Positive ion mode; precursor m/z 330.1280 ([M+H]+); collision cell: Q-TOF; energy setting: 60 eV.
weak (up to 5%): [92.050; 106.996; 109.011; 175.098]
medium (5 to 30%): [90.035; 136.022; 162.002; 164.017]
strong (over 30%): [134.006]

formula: C17H19N3O2S
groups: amide; lactam; pyridine; piperidine; thiophene
smiles: CN1CCC2(CCN(C(=O)c3cnc4ccsc4c3)CC2)C1=O
